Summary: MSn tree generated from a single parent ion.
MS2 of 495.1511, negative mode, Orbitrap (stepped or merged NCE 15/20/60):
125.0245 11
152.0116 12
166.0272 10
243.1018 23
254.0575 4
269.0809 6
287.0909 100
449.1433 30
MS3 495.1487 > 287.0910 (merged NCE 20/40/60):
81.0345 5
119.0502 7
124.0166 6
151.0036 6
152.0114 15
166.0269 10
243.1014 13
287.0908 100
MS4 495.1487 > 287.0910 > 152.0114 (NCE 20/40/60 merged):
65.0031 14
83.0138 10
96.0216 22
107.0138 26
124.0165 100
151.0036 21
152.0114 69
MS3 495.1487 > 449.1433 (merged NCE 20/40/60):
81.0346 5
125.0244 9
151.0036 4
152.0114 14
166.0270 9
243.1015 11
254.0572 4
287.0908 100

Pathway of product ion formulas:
C23H27O12- -(C7H12O7)-> C16H15O5-
C23H27O12- -(CH2O2)-> C22H25O10-
Q: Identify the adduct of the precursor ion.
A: [M+HCOO]-
Q: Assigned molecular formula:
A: C22H26O10
Q: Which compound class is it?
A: Flavonoid glycosides
Q: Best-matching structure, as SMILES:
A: COc1cc(O)c(C(=O)CCc2ccc(O)cc2)c(OC2OC(CO)C(O)C(O)C2O)c1
Q: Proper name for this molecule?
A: Asebotin
